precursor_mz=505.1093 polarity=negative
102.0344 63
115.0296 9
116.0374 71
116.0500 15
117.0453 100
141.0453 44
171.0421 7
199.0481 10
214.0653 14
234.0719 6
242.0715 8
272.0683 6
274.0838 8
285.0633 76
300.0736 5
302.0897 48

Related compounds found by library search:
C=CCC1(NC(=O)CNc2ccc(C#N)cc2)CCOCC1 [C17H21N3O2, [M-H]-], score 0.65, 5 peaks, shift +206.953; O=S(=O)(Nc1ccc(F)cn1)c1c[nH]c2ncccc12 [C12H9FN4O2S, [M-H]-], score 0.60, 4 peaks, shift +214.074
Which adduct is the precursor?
[M-H]-
Possible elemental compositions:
C26H26Cl2F2N2S (+0.8 ppm), C24H16F6N4O2 (-2.3 ppm), C15H20ClFN10O7 (-4.6 ppm); 269 CHNOPSFCl formulas within 5 ppm
Write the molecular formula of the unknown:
C24H16F6N4O2
How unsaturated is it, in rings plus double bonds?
16
Annotation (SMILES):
N#Cc1ccc(CC(=NNC(=O)Nc2ccc(OC(F)(F)F)cc2)c2cccc(C(F)(F)F)c2)cc1
Which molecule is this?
Metaflumizone
Instrument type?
Orbitrap ID-X
Collision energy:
NCE 60
